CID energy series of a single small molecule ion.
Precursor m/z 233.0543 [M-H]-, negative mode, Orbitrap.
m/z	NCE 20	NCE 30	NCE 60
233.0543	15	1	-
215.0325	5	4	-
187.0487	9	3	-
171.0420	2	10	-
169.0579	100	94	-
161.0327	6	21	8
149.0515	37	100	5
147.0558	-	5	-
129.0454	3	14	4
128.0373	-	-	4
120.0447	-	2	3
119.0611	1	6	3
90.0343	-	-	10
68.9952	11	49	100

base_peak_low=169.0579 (C8H7F2N2-); base_peak_high=68.9952 (CF3-)
- Which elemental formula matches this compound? C9H9F3N2O2
- 2D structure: O=C(O)Cn1nc(C(F)(F)F)c2c1CCC2
